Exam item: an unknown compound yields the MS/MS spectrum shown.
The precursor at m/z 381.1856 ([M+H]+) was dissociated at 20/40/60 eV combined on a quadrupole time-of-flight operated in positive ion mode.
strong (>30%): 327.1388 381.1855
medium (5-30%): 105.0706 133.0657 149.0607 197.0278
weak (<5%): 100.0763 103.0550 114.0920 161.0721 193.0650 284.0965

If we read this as [M+H]+, the neutral should be 381.1856 - 1.0073 = 380.1783 Da.
For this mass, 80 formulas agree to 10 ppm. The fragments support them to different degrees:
C19H28N2O4S +3.5 ppm, 100%
C11H24N8O7 +4.0 ppm, 67%
C17H30F2N2OS2 +4.1 ppm, 67%
Best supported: C19H28N2O4S, mass error +3.5 ppm, RDBE 7.
Main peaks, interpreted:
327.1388 C15H23N2O4S+, loss of C4H6
197.0278 C9H9O3S+, loss of C10H20N2O
133.0657 C9H9O+, loss of C10H20N2O3S
114.0920 C6H12NO+, loss of C13H17NO3S
105.0706 C8H9+, loss of C11H20N2O4S
100.0763 C5H10NO+, loss of C14H19NO3S; methylene-morpholinium
Match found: C19H28N2O4S / CN1CCOC(CN(CC2CC2)S(=O)(=O)c2ccc3c(c2)CCCO3)C1
